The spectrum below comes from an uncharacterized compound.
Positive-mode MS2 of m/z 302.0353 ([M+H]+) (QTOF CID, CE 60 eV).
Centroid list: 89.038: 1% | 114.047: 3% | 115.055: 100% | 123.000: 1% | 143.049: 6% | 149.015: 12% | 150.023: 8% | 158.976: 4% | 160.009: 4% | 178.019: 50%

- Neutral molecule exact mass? 301.0272
- Which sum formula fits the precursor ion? C13H14Cl2NO3+
- Which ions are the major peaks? 160.009 C10H5Cl+; 150.023 C9H7Cl+; 149.015 C9H6Cl+; 143.049 C10H7O+; 115.055 C9H7+
- Assign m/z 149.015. C9H6Cl+
- Name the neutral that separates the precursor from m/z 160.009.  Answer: C3H9ClNO3
- So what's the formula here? C13H13Cl2NO3
- how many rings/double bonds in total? 7
- Predicted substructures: carboxylic acid; amide; benzene ring; aryl chloride
- Translate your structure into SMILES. O=C(O)CCNC(=O)C1CC1c1cccc(Cl)c1Cl
